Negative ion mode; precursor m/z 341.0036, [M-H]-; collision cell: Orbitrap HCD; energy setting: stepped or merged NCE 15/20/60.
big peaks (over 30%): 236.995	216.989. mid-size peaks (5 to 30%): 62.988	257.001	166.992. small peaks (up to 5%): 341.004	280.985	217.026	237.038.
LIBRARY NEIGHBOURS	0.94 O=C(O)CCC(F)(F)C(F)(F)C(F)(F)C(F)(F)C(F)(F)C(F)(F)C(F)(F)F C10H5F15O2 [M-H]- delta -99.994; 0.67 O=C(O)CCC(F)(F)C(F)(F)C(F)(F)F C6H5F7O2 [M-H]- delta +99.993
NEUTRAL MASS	342.0114
FORMULA	C8H5F11O2
PRECURSOR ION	C8H4F11O2-
FRAGMENTS	257.001 C7H2F9-, 236.995 C7HF8-
SMILES	O=C(O)CCC(F)(F)C(F)(F)C(F)(F)C(F)(F)C(F)(F)F
NAME	2H,2H,3H,3H-Perfluorooctanoic acid
